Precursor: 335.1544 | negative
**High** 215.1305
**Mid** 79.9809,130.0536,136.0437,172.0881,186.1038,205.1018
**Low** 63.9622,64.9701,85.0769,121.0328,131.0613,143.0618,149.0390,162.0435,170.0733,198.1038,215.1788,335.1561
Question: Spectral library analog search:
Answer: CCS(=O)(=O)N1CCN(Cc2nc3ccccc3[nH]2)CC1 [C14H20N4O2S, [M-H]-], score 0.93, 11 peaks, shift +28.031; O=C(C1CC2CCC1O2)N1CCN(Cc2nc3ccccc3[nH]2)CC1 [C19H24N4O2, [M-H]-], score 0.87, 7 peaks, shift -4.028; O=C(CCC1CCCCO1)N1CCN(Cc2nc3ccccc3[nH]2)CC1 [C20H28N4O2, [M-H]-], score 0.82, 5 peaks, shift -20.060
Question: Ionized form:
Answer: [M-H]-
Question: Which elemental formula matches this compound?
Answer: C16H24N4O2S
Question: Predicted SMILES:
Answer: CCCCS(=O)(=O)N1CCN(Cc2nc3ccccc3[nH]2)CC1
Question: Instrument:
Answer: Orbitrap ID-X
Question: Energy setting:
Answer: NCE 45
